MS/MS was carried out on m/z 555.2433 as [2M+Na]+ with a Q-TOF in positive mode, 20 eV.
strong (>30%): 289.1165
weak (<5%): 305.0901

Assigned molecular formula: C13H18N2O4. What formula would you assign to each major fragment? 289.1165 C13H18N2NaO4+.
